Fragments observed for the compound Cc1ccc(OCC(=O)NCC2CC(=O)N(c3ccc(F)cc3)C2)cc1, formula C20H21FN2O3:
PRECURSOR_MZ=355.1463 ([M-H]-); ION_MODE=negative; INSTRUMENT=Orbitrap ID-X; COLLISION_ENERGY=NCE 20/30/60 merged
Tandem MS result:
strong (>30%): 297.1409 355.1464 107.0497
medium (5-30%): 110.0406 106.0656 188.0825 178.0669 174.0919 164.0711 188.9991 125.0238
